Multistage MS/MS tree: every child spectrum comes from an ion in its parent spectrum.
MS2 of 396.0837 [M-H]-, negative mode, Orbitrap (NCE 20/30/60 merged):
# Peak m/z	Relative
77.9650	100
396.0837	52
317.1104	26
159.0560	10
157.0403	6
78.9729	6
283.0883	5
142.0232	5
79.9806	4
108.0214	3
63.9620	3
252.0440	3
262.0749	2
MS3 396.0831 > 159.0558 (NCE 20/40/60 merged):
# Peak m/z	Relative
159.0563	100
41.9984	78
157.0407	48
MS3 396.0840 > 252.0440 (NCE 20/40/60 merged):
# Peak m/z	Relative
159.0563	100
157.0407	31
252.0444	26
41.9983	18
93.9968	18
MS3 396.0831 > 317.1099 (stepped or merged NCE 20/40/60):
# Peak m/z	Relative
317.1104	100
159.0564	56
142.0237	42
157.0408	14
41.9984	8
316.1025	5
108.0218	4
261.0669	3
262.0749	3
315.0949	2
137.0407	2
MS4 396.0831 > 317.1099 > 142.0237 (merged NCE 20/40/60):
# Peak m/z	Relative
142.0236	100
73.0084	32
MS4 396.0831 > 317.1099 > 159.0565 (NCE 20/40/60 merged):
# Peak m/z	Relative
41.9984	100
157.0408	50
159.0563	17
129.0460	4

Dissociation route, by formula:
C17H16F2N3O4S- -(C8H9F2NO3S)-> C9H7N2O-
C17H16F2N3O4S- -(C7H6F2O)-> C10H10N3O3S-
C17H16F2N3O4S- -(HNO2S)-> C17H15F2N2O2- -(C10H11N2O)-> C7H4F2O-
C17H16F2N3O4S- -(HNO2S)-> C17H15F2N2O2- -(C8H8F2O)-> C9H7N2O-
Q: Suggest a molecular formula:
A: C17H17F2N3O4S
Q: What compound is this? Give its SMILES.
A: COc1ccc(C(F)(F)C(=O)Nc2ccc3c(c2)N(S(N)(=O)=O)CC3)cc1
